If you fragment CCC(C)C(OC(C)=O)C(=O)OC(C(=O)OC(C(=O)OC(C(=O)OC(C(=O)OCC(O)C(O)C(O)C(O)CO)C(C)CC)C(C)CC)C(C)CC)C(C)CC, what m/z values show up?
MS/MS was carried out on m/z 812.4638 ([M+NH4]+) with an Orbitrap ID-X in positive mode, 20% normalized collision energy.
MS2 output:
    Peak: 69.0698 / 0.14 C5H9+
    Peak: 111.0441 / 0.05 C6H7O2+
    Peak: 129.0546 / 0.07 C6H9O3+
    Peak: 129.0910 / 0.40 C7H13O2+
    Peak: 157.0860 / 0.55 C8H13O3+
    Peak: 173.1540 / 0.06 C10H21O2+
    Peak: 189.0759 / 0.04 C8H13O5+
    Peak: 229.1437 / 0.10 C12H21O4+
    Peak: 271.1544 / 1.00 C14H23O5+
    Peak: 343.2116 / 0.14 C18H31O6+
    Peak: 385.2223 / 0.55 C20H33O7+
    Peak: 499.2897 / 0.06 C26H43O9+
